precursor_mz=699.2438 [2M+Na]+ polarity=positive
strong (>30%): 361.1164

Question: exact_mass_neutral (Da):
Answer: 338.1267
Question: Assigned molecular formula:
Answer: C19H18N2O4
Question: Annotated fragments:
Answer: 361.1164 C19H18N2NaO4+
Question: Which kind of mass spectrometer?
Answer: Bruker timsTOF Pro 2
Question: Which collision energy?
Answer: 20 eV
Question: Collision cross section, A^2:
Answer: 251.4
